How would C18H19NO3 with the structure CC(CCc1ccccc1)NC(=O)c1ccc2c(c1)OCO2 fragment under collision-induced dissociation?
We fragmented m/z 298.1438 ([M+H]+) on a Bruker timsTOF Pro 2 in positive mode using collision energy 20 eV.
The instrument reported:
{91.055[121] <C7H7+>;93.034[21] <C6H5O+>;95.050[24] <C6H7O+>;123.045[140] <C7H7O2+>;133.102[21] <C10H13+>;149.024[550] <C8H5O3+>;166.051[410] <C8H8NO3+>;298.144[1000] <C18H20NO3+>}
